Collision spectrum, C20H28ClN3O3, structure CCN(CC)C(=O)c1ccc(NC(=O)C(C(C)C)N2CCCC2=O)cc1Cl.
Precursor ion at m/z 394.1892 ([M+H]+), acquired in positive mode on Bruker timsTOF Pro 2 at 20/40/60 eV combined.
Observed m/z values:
140.1076:100[C8H14NO+] 168.1025:22[C9H14NO2+] 86.0602:10[C4H8NO+] 98.0602:5[C5H8NO+] 394.1890:4[C20H29ClN3O3+] 72.0808:3[C4H10N+]
